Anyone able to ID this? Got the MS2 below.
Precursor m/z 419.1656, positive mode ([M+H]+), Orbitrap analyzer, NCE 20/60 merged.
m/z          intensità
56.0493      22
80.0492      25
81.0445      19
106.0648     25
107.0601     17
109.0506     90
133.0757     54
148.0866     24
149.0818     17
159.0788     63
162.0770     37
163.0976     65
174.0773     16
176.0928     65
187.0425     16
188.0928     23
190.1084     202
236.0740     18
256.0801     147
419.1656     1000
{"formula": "C17H17F3N10", "smiles": "Cc1nc2ncnn2c(N2CCN(c3ccc4nnc(C(F)(F)F)n4n3)CC2)c1C"}
